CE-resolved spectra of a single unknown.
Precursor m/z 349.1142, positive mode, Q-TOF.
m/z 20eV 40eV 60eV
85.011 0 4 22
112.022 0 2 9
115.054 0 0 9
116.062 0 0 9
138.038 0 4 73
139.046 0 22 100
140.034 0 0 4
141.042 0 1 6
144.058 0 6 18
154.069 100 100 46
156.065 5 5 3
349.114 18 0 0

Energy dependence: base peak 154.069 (C8H12NS+) at low CE -> 139.046 (C7H9NS+) at high CE.
- Which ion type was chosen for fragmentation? [M+H]+
- Best-fit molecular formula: C18H21ClN2OS
- Elucidated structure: CC(C)c1nc(C(C)NC(=O)C2CC2c2cccc(Cl)c2)cs1
- What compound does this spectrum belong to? 2-(3-chlorophenyl)-N-{1-[2-(propan-2-yl)-1,3-thiazol-4-yl]ethyl}cyclopropane-1-carboxamide
